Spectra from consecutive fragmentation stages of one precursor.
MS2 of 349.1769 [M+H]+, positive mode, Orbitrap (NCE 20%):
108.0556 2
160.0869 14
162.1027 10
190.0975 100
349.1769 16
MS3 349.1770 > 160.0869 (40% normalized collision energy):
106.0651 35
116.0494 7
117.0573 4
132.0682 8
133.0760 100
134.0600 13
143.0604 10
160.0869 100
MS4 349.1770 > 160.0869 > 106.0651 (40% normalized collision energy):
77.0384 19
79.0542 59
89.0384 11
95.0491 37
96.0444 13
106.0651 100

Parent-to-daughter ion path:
C19H21N6O+ -(C10H11N3O)-> C9H10N3+ -(C2H2N2)-> C7H8N+
1. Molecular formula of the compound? C19H20N6O
2. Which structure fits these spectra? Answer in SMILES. C(=O)(Nc1ccc(-c2cnc[nH]2)cc1)C1CCN(c2cnccn2)CC1
